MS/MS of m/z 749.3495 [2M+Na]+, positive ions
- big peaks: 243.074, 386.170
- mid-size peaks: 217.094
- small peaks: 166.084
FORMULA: C18H25N3O5
PRECURSOR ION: C36H50N6NaO10+
GROUPS: carboxylic acid; amide; methoxy; urea; benzene ring; piperidine
SMILES: COCC(=O)Nc1cccc(CNC(=O)N2CCC(C(=O)O)C(C)C2)c1
INSTRUMENT: Bruker timsTOF Pro 2
COLLISION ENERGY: 60 eV
CCS: 263.2
